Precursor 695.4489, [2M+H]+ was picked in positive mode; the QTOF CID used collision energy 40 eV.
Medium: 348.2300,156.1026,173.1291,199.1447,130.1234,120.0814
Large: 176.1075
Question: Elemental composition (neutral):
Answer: C19H29N3O3
Question: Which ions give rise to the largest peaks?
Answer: 348.2300 C19H30N3O3+; 199.1447 C10H19N2O2+; 176.1075 C11H14NO+; 173.1291 C8H17N2O2+; 156.1026 C8H14NO2+
Question: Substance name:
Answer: 4-ethoxy-N-[1-(4-propanamidophenyl)ethyl]piperidine-1-carboxamide
Question: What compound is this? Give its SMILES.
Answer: CCOC1CCN(C(=O)NC(C)c2ccc(NC(=O)CC)cc2)CC1
